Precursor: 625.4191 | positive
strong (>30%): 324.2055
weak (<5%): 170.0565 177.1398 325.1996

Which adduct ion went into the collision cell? [2M+Na]+
Assigned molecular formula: C18H27N3O
Which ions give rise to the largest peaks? 324.2055 C18H27N3NaO+
Compound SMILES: C=C(C)CN1CCC(NC(=O)NC(C)c2ccccc2)CC1
Which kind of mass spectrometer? Bruker timsTOF Pro 2
Which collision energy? 20/40/60 eV combined
CCS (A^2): 261.6
